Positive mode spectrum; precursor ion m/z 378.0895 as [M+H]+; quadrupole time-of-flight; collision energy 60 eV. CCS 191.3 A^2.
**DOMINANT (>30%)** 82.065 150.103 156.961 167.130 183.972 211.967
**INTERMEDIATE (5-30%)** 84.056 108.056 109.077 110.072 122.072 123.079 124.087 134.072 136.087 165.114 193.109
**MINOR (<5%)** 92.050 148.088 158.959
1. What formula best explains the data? C17H17Cl2N5O
2. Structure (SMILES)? Cn1cnnc1C1CCN(C(=O)c2cc3c(Cl)c(Cl)ccc3[nH]2)CC1
